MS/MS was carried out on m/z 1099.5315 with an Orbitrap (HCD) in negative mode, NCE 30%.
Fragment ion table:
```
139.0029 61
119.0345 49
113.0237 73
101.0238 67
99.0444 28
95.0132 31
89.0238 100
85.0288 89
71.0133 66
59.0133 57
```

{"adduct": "[M-H]-", "precursor_ion": "C54H83O23-", "diagnostic_ions": "113.0237 = hexuronic-acid or hexose ring fragment, 59.0133 = acetate or sugar cross-ring ion", "formula": "C54H84O23", "rdbe": "13", "class": "Organooxygen compounds", "groups": "carboxylic acid, ester, alcohol, glycoside", "smiles": "CC(=O)OC(C)C(C)C(=O)OCC12C3CC4(C)C(=CCC5C6(C)CCC(OC7OC(C(=O)O)C(OC8OC(CO)C(O)C(O)C8O)C(O)C7OC7OCC(O)C(O)C7O)C(C)(CO)C6CCC54C)C1CC(C)(C)C(O3)C2O", "name": "Sodium aescinate"}
